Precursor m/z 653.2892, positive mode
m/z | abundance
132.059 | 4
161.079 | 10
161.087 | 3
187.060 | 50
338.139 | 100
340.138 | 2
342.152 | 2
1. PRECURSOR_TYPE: [2M+Na]+
2. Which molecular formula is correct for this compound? C16H18FN5O
3. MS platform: Bruker timsTOF Pro 2
4. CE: 60 eV
5. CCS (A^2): 240.7
